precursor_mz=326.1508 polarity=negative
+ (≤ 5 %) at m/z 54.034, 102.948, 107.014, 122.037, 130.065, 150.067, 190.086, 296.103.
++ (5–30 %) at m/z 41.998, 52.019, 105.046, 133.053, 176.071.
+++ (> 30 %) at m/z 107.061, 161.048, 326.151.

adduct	[M-H]-
formula	C18H21N3O3
groups	amide, methoxy, benzene ring, pyrazole
smiles	COc1cc2c(cc1OC)C(NC(=O)c1n[nH]c3c1CCC3)CC2
name	N-(5,6-dimethoxy-2,3-dihydro-1H-inden-1-yl)-1,4,5,6-tetrahydrocyclopenta[c]pyrazole-3-carboxamide
instrument	Orbitrap ID-X, MSn scans merged into one pseudo-MS2
collision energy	merged NCE 20/40/45/60
